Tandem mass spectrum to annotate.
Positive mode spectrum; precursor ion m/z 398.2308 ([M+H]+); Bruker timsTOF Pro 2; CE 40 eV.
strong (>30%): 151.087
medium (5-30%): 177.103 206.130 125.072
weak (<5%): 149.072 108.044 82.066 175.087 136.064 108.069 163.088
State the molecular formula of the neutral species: C20H27N7O2. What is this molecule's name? 2-[4-(4-methoxypyridin-2-yl)piperazin-1-yl]-1-[4-(pyrazin-2-yl)piperazin-1-yl]ethan-1-one. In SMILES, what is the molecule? COc1ccnc(N2CCN(CC(=O)N3CCN(c4cnccn4)CC3)CC2)c1.
